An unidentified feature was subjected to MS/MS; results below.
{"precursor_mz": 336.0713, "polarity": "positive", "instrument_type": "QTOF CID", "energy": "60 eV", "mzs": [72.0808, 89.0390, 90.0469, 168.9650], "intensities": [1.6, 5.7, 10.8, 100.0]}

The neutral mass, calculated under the [M+H]+ assumption, is 336.0713 - 1.0073 = 335.0640 Da.
The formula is C15H18BrN3O (+2.1 ppm, RDBE 8).
Fragment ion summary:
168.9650 C7H6Br+, loss of C8H13N3O
90.0469 C7H6+, loss of C8H13BrN3O
89.0390 C7H5+, loss of C8H14BrN3O
Spectrum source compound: CC(CNC(=O)Cc1ccc(Br)cc1)Cn1ccnc1, C15H18BrN3O.
